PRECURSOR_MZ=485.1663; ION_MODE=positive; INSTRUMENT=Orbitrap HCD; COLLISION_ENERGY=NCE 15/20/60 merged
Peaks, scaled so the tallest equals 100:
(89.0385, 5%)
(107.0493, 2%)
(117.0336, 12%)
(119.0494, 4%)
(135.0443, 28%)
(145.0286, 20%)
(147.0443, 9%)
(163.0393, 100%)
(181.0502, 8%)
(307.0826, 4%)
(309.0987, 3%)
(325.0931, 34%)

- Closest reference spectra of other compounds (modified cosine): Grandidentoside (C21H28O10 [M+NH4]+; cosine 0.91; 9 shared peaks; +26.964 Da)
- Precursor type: [M+H]+
- Neutral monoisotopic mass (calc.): 484.1581
- Best-fit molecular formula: C22H28O12
- What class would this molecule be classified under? Phenylpropanoids and polyketides > Cinnamic acids and derivatives > Hydroxycinnamic acids and derivatives
- Which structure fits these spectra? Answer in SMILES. CC(COC1OC(COC(=O)C=Cc2ccc(O)c(O)c2)C(O)C(O)C1O)C1(O)COC(=O)C1
